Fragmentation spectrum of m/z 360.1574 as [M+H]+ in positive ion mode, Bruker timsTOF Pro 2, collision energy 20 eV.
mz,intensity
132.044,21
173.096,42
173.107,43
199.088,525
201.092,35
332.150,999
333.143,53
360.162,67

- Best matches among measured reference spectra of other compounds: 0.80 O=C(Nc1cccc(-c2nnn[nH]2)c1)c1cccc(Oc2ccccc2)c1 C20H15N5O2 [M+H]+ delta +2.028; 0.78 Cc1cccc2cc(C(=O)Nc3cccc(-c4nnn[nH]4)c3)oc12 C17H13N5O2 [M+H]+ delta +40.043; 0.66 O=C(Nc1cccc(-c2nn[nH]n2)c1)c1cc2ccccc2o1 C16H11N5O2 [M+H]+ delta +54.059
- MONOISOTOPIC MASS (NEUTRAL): 359.1495
- Neutral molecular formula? C19H17N7O
- Peak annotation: 199.088 C12H11N2O+; 173.107 C11H13N2+
- Suggested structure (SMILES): Cc1nn(-c2ccccc2)c(C)c1C(=O)Nc1cccc(-c2nnn[nH]2)c1
- Compound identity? 3,5-dimethyl-1-phenyl-N-[3-(1H-1,2,3,4-tetrazol-5-yl)phenyl]-1H-pyrazole-4-carboxamide
